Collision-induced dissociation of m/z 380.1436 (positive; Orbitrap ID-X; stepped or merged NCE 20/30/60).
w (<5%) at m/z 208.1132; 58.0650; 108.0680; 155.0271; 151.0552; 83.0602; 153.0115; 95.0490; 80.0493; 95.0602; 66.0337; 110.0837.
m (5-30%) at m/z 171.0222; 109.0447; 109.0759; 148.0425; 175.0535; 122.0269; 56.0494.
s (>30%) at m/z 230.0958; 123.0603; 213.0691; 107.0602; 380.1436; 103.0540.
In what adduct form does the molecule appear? [M+H]+
Monoisotopic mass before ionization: 379.1366
m/z 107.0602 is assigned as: C6H7N2+
So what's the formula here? C18H22FN3O3S
Assigned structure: Cn1cc(C2CS(=O)(=O)CCCN2C(=O)CCc2ccccc2F)cn1
